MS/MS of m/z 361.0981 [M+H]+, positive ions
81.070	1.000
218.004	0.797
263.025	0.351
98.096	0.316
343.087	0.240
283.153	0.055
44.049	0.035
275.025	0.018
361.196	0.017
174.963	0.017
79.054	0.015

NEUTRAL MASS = 360.0911
FORMULA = C15H21ClN2O4S
PRECURSOR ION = C15H22ClN2O4S+
FRAGMENTS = 343.087 C15H20ClN2O3S+; 263.025 C9H12ClN2O3S+; 218.004 C8H9ClNO2S+; 98.096 C6H12N+; 81.070 C6H9+
GROUPS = amide; alcohol; sulfonamide; benzene ring; aryl chloride
SMILES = CC(NS(=O)(=O)c1ccc(Cl)cc1)C(=O)NCC1(O)CCCC1
INSTRUMENT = Orbitrap ID-X
COLLISION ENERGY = NCE 20
